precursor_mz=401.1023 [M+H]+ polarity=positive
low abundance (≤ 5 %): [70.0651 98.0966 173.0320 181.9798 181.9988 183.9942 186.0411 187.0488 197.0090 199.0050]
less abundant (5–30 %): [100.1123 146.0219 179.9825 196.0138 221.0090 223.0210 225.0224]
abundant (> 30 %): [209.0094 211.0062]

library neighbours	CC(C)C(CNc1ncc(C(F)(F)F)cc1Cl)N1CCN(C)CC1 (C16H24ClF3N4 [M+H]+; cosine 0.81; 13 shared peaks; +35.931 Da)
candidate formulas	C14H20ClF3N4O2S (+0.7 ppm), C17H14ClFN8O (-3.2 ppm), C17H13FN6O5 (+4.7 ppm), C12H22FN4O6PS (-7.9 ppm), C12H16N8O6S (+9.2 ppm); 210 CHNOPSFCl formulas within 10 ppm
formula	C14H20ClF3N4O2S
groups	sulfonamide, pyridine, trifluoromethyl, aryl chloride
smiles	O=S(=O)(NCCNc1ncc(C(F)(F)F)cc1Cl)N1CCCCCC1
instrument	Bruker timsTOF Pro 2
collision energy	60 eV
ccs	185.8
